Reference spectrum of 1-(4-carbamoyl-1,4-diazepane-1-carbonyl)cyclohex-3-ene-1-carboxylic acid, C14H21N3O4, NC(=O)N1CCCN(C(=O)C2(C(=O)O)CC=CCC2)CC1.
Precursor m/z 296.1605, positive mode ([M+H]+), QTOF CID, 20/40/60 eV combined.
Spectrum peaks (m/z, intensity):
79.054 = 60 "C6H7+"; 99.056 = 67 "C4H7N2O+"; 101.108 = 64 "C5H13N2+"; 107.049 = 54 "C7H7O+"; 127.087 = 87 "C6H11N2O+"; 250.157 = 47 "C13H20N3O2+"; 278.151 = 100 "C14H20N3O3+"; 279.135 = 49 "C14H19N2O4+"
CCS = 160.3
